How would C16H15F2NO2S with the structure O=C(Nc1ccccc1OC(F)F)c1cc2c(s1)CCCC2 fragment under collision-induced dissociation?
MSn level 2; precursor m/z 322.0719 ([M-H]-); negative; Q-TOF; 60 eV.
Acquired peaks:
- s >30%: 134.0250 / 137.0429
- m 5-30%: 90.0344 / 118.0310
- w <5%: 78.0346 / 111.0262
Ion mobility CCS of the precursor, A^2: 174.3
